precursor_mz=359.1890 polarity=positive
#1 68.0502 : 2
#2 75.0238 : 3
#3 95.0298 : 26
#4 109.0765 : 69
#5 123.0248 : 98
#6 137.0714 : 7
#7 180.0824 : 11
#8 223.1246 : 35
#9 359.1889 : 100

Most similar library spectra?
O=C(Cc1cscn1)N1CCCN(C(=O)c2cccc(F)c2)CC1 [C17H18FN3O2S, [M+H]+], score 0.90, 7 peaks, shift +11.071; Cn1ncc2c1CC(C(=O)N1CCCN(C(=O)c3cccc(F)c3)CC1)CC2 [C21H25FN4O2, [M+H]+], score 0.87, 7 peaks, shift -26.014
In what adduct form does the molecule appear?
[M+H]+
Which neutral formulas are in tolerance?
C11H30N6O3S2 (-1.0 ppm), C16H32F2O2S2 (+1.5 ppm), C18H28ClFN2O2 (-1.7 ppm), C19H32ClO2P (-3.1 ppm), C19H23FN4O2 (+3.4 ppm); 58 CHNOPSFCl formulas within 10 ppm
Determine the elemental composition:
C19H23FN4O2
Best-matching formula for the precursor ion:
C19H24FN4O2+
Which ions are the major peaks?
223.1246 C12H16FN2O+, 123.0248 C7H4FO+, 109.0765 C6H9N2+
Calc. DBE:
10
Inferred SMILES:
Cc1n[nH]c(C)c1CC(=O)N1CCCN(C(=O)c2ccc(F)cc2)CC1
MS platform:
Bruker timsTOF Pro 2
CE:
stepped 20/40/60 eV
CCS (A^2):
185.3
